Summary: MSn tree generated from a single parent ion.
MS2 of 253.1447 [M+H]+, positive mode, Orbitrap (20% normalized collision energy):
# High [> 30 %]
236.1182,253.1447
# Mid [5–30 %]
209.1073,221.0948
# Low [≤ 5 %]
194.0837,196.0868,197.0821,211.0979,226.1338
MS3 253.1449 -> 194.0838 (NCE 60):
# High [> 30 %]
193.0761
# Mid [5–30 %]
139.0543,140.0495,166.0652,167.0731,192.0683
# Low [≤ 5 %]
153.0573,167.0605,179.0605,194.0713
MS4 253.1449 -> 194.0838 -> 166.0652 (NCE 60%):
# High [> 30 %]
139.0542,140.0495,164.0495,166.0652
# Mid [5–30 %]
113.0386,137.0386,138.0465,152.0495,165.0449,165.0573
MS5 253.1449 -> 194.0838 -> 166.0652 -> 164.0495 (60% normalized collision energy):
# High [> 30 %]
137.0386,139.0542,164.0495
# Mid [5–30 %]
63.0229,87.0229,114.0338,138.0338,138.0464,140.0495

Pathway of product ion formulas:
C15H17N4+ -(C2H7N2)-> C13H10N2+ -(CH2N)-> C12H8N+ -(H2)-> C12H6N+
- What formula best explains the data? C15H16N4
- Give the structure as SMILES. CC1CCN(c2cccc(-n3cccn3)c2C#N)C1
